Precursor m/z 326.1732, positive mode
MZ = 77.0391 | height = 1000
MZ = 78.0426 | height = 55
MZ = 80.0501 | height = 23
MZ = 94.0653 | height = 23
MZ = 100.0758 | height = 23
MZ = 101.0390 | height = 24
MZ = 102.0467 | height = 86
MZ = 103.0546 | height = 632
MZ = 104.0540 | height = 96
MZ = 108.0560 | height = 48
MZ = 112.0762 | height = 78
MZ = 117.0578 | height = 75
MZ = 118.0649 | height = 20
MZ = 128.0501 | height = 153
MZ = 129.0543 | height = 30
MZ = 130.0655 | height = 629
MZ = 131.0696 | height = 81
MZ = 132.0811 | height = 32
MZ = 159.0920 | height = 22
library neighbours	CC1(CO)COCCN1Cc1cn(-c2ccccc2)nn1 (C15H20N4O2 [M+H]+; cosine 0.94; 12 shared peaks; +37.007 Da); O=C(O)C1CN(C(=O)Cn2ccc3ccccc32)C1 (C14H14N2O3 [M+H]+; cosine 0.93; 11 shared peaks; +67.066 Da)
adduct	[M+H]+
formula	C16H19N7O
precursor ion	C16H20N7O+
diagnostic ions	100.0758 = methylene-morpholinium, 77.0391 = phenyl
rdbe	11
smiles	c1ccc(-n2cc(CN3CCOC(Cn4cncn4)C3)nn2)cc1
name	4-[(1-phenyl-1H-1,2,3-triazol-4-yl)methyl]-2-[(1H-1,2,4-triazol-1-yl)methyl]morpholine
instrument	Bruker timsTOF Pro 2
collision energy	60 eV
ccs	178.5
